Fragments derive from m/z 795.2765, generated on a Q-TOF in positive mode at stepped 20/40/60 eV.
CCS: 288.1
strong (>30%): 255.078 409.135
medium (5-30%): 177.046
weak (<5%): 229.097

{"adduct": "[2M+Na]+", "formula": "C16H26N4O3S2", "smiles": "CCCS(=O)(=O)N1CCC(NC(=O)Nc2nc3c(s2)CCCC3)CC1"}
